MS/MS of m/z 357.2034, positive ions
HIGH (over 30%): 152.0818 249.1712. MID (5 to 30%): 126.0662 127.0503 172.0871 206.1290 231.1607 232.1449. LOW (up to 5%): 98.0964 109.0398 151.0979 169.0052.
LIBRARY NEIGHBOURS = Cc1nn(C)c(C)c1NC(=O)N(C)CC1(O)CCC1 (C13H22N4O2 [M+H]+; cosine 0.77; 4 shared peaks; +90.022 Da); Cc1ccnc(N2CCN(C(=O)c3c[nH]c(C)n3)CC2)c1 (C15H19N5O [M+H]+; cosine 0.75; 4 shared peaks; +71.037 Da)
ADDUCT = [M+H]+
CANDIDATE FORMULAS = C18H24N6O2 (+0.1 ppm), C12H30Cl2N8 (-2.6 ppm), C16H34FO3PS (+3.1 ppm); 24 CHNOPSFCl formulas within 5 ppm
FORMULA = C18H24N6O2
RDBE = 10
SMILES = Cc1cn[nH]c1C(=O)N1CCN(C(=O)c2[nH]ncc2C)C2CCCCC21
INSTRUMENT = Orbitrap ID-X
COLLISION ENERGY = NCE 30
